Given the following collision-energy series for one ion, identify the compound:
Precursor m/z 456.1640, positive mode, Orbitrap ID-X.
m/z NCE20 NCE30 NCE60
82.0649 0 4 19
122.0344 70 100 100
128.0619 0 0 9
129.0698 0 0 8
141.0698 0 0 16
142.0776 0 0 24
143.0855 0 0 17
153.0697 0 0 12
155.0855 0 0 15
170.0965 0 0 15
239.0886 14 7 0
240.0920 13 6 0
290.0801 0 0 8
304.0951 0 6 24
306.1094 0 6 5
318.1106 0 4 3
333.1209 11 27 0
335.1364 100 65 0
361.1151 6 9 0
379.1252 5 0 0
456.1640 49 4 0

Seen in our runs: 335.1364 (C18H18F3N2O+) tops the low-energy scan, 122.0344 (C5H4N3O+) tops the high-energy scan.
ADDUCT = [M+H]+
FORMULA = C23H20F3N5O2
SMILES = C1CC(=Cc2cccc(Oc3ccc(C(F)(F)F)cn3)c2)CCN1C(=O)Nc1cccnn1
